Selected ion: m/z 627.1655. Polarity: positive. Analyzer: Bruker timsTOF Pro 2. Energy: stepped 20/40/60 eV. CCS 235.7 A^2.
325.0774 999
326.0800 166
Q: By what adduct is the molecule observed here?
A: [2M+Na]+
Q: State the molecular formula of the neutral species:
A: C13H13F3N2O3
Q: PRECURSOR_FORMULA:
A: C26H26F6N4NaO6+
